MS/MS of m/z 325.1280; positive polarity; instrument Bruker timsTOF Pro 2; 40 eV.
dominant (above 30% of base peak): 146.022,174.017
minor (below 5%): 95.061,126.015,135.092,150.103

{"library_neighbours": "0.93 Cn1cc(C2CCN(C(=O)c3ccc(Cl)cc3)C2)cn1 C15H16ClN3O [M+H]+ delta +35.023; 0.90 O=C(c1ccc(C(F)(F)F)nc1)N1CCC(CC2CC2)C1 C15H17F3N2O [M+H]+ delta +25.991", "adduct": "[M+H]+", "formula": "C15H15F3N4O", "smiles": "O=C(c1cnccc1C(F)(F)F)N1CCC(c2ccn[nH]2)CC1"}
